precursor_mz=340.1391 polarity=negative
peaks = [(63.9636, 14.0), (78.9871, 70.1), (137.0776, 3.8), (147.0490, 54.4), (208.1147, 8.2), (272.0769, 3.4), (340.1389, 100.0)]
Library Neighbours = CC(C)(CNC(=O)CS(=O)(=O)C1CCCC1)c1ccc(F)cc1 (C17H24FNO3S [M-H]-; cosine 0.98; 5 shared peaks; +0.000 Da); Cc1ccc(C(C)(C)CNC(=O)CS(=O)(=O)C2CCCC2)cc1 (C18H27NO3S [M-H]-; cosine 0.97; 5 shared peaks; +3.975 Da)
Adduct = [M-H]-
Formula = C17H24FNO3S
Groups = amide, sulfone, benzene ring, aryl fluoride
Smiles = CC(C)(CNC(=O)CS(=O)(=O)C1CCCC1)c1cccc(F)c1
Name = 2-(cyclopentanesulfonyl)-N-[2-(3-fluorophenyl)-2-methylpropyl]acetamide
Instrument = Bruker timsTOF Pro 2
Collision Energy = stepped 20/40/60 eV
Ccs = 181.5
